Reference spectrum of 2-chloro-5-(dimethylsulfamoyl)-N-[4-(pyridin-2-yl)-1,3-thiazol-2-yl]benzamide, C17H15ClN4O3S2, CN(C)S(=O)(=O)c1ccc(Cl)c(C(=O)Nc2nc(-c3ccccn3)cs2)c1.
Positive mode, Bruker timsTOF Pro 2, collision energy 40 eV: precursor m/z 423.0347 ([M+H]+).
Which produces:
msms <- data.frame(Mz = c(138.9949, 153.9824, 154.9899, 179.0280, 202.9572, 245.9991, 314.0161, 315.0222, 405.0230, 423.0338),
  h = c(31, 4, 13, 3, 62, 100, 6, 6, 6, 16))
